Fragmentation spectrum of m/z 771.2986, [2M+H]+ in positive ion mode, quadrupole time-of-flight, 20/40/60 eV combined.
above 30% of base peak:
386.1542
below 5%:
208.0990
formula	C20H23N3O3S
groups	sulfonamide; benzene ring; pyridine; morpholine; imidazole
smiles	Cc1ccn2cc(-c3cccc(S(=O)(=O)N4CC(C)OC(C)C4)c3)nc2c1
name	2,6-dimethyl-4-(3-{7-methylimidazo[1,2-a]pyridin-2-yl}benzenesulfonyl)morpholine
